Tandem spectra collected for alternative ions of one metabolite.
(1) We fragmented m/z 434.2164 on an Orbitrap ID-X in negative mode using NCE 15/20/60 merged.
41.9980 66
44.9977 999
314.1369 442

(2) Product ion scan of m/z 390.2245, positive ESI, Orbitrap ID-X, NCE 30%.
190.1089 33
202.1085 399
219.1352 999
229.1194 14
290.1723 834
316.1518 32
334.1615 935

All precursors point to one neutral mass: 389.2182 from 434.2164 as [M+HCOO]-; 389.2172 from 390.2245 as [M+H]+.
Question: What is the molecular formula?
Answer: C18H27N7O3
Question: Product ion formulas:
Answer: from the [M+HCOO]- precursor, 314.1369 C14H16N7O2-, 44.9977 CHO2-, 41.9980 CNO-
Question: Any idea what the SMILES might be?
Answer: CC(NC(=O)OC(C)(C)C)C(=O)NCc1nnc2ccc(N3CCCC3)nn12
